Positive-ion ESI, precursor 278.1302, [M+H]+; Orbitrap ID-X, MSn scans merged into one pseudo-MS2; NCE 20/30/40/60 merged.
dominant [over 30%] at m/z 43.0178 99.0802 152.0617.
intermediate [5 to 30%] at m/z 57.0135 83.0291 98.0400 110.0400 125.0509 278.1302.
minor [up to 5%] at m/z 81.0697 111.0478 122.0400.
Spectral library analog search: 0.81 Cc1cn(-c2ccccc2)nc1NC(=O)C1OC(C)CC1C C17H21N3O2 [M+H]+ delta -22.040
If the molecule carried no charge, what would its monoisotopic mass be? 277.1227
What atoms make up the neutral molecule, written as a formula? C14H16FN3O2
Fragment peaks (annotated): 152.0617 C7H7FN3+, 99.0802 C6H11O+, 43.0178 C2H3O+
SMILES: N(C(=O)C1OC(C)CC1C)c1n[nH]c2cc(F)ccc12
